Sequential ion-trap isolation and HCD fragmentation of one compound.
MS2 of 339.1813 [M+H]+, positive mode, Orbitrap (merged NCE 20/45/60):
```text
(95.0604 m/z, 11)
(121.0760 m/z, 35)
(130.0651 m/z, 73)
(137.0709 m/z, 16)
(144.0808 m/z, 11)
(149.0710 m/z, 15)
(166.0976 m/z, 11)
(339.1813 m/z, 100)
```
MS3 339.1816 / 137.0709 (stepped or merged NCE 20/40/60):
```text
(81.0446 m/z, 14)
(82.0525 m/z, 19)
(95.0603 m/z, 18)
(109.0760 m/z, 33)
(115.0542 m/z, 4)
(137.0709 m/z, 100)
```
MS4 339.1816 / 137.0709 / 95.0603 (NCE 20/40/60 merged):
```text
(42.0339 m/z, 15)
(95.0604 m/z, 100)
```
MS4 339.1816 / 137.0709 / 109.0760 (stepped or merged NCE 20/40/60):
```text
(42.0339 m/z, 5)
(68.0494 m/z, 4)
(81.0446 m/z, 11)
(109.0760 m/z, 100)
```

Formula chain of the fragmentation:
C19H23N4O2+, minus C12H14N2O gives C7H9N2O+, minus C2H2O gives C5H7N2+
C19H23N4O2+, minus C12H14N2O gives C7H9N2O+, minus CO gives C6H9N2+
Which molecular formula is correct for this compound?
C19H22N4O2
Propose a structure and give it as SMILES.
O=C(NC(CO)Cc1c[nH]c2ccccc12)C1CCc2nccn2C1
